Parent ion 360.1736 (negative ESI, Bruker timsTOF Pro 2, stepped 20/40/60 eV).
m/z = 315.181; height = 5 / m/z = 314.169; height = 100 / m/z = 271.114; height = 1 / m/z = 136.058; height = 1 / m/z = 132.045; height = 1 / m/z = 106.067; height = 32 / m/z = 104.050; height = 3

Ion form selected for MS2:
[M+HCOO]-
Formula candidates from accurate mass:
C18H22FN3O (+2.2 ppm), C10H21N9O3 (-4.2 ppm), C18H25N3S (-4.8 ppm), C14H28ClF2NO2 (-7.2 ppm); 22 CHNOPSFCl formulas within 10 ppm
What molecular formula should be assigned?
C18H22FN3O
Structure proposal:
CN(C)Cc1ccc(CNC(=O)c2[nH]ccc2C2CC2)cc1F
